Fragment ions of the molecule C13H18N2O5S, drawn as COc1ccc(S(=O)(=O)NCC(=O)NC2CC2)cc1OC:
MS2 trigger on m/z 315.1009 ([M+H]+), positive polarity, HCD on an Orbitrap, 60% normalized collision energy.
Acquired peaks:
big peaks, > 30 % | 58.0648 [C3H8N+]	66.0461	79.0539 [C6H7+]	94.0409 [C6H6O+]	95.0488 [C6H7O+]	105.0444	109.0644 [C7H9O+]	122.0359 [C7H6O2+]	125.0593 [C7H9O2+]	153.0543	155.0699	165.0657
